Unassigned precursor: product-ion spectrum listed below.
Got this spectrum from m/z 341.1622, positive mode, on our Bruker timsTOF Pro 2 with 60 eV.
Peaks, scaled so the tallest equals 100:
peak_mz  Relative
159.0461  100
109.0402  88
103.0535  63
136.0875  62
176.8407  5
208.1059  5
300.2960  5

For [M+H]+ the neutral molecule weighs 341.1622 - 1.0073 = 340.1549.
For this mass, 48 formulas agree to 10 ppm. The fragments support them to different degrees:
C11H20N10OS +2.0 ppm, 97%
C18H20N4O3 +4.1 ppm, 96%
C15H24N4O3S -5.8 ppm, 97%
C13H21ClN8O +6.6 ppm, 97%
Parsimony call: C18H20N4O3 (+4.1 ppm, RDBE 11) beats C11H20N10OS, which covers the fragments equally but needs more heteroatom kinds.
Fragment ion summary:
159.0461 C10H7O2+, loss of C8H14N4O
136.0875 C7H10N3+, loss of C11H11NO3
109.0402 C5H5N2O+, loss of C13H16N2O2
103.0535 C8H7+, loss of C10H14N4O3
Annotated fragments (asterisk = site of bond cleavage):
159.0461 *C(=O)c1cc2cc(C)ccc2o1
The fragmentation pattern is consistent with n1(CC2(O)CCN(C(=O)c3cc4cc(C)ccc4o3)CC2)ccnn1, formula C18H20N4O3.
